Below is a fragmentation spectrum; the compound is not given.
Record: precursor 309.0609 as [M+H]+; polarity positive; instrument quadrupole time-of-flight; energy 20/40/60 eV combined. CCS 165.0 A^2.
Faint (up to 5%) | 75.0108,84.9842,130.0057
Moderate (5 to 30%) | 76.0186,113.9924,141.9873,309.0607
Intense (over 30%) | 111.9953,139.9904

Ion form [M+H]+; neutral M computed as 309.0609 - 1.0073 = 308.0536.
Mass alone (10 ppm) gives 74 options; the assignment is C15H11ClF2N2O, error +2.7 ppm, RDBE 10.
The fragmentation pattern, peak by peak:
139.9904 C6H3ClNO+, loss of C9H9F2N
111.9953 C5H3ClN+, loss of C10H9F2NO
76.0186 C5H2N+, loss of C10H10ClF2NO
Which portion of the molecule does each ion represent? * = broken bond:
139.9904 *C(=O)c1ccc(Cl)cn1
111.9953 *c1ccc(Cl)cn1
76.0186 *c1ccc(*)nc1
Identity: 1-(5-chloropyridine-2-carbonyl)-5,7-difluoro-1,2,3,4-tetrahydroquinoline, C15H11ClF2N2O, structure O=C(c1ccc(Cl)cn1)N1CCCc2c(F)cc(F)cc21.
